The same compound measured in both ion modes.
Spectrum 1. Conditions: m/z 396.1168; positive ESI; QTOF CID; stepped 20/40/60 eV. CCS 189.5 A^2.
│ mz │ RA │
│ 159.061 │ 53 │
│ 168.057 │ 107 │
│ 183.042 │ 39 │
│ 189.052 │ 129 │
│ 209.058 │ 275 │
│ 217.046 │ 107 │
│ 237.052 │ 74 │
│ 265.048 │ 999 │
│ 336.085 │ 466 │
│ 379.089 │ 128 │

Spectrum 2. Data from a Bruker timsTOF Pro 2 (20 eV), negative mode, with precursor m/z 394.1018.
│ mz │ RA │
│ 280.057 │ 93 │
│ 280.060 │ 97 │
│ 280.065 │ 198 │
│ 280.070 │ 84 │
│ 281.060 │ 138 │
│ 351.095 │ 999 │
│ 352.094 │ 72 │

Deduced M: 395.1095 from 396.1168 as [M+H]+; 395.1091 from 394.1018 as [M-H]-.
Determine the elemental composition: C18H16F3N3O4. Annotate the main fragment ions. from the [M+H]+ precursor, 379.089 C18H14F3N2O4+, 336.085 C17H13F3NO3+, 265.048 C14H8F3O2+, 217.046 C13H7F2O+, 209.058 C12H8F3+. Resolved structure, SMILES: NC(=O)NC(=O)CCNC(=O)c1cccc(Oc2cccc(C(F)(F)F)c2)c1.
